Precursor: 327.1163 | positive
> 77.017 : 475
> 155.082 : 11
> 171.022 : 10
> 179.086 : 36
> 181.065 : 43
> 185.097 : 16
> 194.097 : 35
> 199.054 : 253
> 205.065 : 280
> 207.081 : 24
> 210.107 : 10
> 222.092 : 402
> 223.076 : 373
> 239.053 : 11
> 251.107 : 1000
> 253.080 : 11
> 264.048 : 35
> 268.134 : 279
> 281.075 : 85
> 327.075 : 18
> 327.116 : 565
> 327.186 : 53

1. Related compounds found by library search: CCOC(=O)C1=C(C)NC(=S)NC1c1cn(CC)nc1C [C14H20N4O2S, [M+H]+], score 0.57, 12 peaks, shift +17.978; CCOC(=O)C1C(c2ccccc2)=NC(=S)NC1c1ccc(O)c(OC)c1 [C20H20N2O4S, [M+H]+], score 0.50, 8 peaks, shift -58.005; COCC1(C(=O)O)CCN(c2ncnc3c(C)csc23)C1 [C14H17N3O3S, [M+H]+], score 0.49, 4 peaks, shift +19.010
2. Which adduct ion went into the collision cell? [M+H]+
3. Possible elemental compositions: C18H18N2O2S (+0.4 ppm), C13H21F2O5P (-1.4 ppm), C11H18N8S2 (-1.7 ppm), C14H21ClF2O4 (-1.9 ppm), C12H21Cl2FN4O (+4.2 ppm); 31 CHNOPSFCl formulas within 5 ppm
4. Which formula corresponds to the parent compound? C18H18N2O2S
5. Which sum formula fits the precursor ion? C18H19N2O2S+
6. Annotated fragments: 251.107 C17H15O2+; 223.076 C15H11O2+; 222.092 C15H12NO+; 205.065 C15H9O+; 77.017 CH5N2S+
7. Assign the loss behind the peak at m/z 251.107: CH4N2S
8. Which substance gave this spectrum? ethyl 6-methyl-4-(2-naphthyl)-2-thioxo-1,2,3,4-tetrahydro-5-pyrimidinecarboxylate
9. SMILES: CCOC(=O)C1=C(C)NC(=S)NC1c1ccc2ccccc2c1
10. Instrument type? Orbitrap ID-X
11. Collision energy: NCE 20%
